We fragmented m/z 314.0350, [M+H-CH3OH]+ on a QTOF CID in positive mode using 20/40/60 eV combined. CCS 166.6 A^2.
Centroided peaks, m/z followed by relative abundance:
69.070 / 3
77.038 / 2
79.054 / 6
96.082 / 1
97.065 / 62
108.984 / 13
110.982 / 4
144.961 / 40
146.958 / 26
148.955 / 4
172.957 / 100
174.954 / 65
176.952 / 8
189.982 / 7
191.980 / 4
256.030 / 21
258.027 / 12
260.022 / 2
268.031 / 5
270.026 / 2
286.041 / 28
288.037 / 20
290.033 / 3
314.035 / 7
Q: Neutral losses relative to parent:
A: CO (carbon monoxide) to 286.041
Q: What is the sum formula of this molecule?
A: C15H17Cl2NO4
Q: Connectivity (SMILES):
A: C(=O)(NCC1(C(=O)OC)CCOCC1)c1cc(Cl)ccc1Cl
